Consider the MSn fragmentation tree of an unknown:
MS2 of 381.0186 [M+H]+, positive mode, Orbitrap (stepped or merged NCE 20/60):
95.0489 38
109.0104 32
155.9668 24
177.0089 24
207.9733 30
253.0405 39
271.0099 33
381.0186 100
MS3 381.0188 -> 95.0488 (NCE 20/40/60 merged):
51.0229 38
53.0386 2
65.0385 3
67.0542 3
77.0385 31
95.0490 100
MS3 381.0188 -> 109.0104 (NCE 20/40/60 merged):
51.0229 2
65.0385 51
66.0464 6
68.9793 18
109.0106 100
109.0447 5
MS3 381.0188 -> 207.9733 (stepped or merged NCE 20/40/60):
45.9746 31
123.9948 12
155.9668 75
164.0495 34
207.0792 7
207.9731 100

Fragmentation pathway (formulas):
C16H9ClF3N4S+ -(C10H4ClF3N4)-> C6H5S+
{"formula": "C16H8ClF3N4S", "smiles": "FC(F)(F)c1nnc2c(Sc3ccccc3)nc3ccc(Cl)cc3n12"}
